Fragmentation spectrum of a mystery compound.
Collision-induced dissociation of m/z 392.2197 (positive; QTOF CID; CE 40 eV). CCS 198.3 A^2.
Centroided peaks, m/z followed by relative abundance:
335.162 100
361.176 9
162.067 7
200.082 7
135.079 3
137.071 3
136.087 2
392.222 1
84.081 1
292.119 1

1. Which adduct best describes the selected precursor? [M+H]+
2. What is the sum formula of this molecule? C21H25N7O
3. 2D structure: c1(-n2nc(C)cc2C)ccc(C(=O)Nc2ccc(N3CCN(C)CC3)nc2)cn1
